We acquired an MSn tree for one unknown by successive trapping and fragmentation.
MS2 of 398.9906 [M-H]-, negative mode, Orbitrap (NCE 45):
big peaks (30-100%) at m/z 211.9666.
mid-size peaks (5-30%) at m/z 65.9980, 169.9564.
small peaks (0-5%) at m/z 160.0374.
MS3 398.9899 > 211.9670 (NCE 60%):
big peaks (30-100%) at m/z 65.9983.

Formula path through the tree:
C17H8Cl2F3N2O2- -(C8H4F3NO)-> C9H4Cl2NO-
Identify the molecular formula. C17H9Cl2F3N2O2
Assigned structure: N#CC(C(=O)Nc1ccc(C(F)(F)F)cc1)=C(O)c1cc(Cl)cc(Cl)c1
Name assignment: TPC2-A1-N
